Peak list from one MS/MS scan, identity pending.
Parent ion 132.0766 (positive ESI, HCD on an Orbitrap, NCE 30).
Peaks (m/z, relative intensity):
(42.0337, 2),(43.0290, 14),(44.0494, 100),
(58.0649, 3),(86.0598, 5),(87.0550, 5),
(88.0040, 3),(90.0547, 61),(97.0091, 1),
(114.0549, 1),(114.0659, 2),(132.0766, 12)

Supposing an [M+H]+ ion, M works out to 132.0766 - 1.0073 = 131.0693 Da.
Searching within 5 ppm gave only C4H9N3O2 (-1.2 ppm, RDBE 2), so the assignment is unambiguous.
With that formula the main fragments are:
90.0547 C3H8NO2+, loss of CH2N2
87.0550 C3H7N2O+, loss of CH3NO
44.0494 C2H6N+, loss of C2H4N2O2
43.0290 CH3N2+, loss of C3H7NO2
Portions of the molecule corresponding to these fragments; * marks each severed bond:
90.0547 *N(C)CC(=O)O
Matched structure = creatine, C4H9N3O2, NC(=N)N(C)CC(=O)O
Chiral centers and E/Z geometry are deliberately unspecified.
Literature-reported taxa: Homo sapiens, Mus musculus
